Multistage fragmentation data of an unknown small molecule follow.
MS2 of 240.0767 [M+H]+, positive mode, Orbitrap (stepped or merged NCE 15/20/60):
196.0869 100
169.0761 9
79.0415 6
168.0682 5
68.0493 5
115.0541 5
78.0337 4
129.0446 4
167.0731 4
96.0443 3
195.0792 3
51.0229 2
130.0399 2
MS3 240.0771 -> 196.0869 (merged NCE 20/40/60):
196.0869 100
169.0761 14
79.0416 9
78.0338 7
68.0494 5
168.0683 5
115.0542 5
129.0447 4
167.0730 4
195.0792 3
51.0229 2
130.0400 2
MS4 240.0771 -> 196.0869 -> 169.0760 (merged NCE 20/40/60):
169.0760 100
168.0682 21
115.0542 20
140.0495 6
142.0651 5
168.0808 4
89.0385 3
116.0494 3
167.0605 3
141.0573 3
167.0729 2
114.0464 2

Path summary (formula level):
C13H10N3O2+ -(CO2)-> C12H10N3+ -(CHN)-> C11H9N2+
FORMULA: C13H9N3O2
SMILES: C(=O)(O)c1ncccc1-n1ncc2ccccc21
NAME: 3-(1H-indazol-1-yl)pyridine-2-carboxylic acid
